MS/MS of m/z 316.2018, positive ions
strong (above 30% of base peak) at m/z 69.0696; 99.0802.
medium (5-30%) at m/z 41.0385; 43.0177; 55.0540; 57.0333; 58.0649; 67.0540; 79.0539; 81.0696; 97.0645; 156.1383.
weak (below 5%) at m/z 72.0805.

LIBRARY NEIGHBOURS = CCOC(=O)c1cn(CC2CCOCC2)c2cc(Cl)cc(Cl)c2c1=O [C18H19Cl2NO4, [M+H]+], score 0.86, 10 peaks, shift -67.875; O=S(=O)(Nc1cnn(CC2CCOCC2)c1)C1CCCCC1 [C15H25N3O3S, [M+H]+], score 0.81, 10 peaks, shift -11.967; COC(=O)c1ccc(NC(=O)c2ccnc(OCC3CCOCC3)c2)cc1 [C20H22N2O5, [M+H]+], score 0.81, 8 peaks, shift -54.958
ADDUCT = [M+H]+
NEUTRAL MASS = 315.1947
CANDIDATE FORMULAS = C18H25N3O2 (-0.5 ppm), C15H29ClF3N (+1.5 ppm), C13H28F3N3S (-3.4 ppm); 11 CHNOPSFCl formulas within 5 ppm
FORMULA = C18H25N3O2
PRECURSOR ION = C18H26N3O2+
GROUPS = tertiary amine, benzene ring
SMILES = Cc1cccc(-c2nnc(C(C)N(C)CC3CCOCC3)o2)c1
INSTRUMENT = Orbitrap ID-X
COLLISION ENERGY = NCE 60%
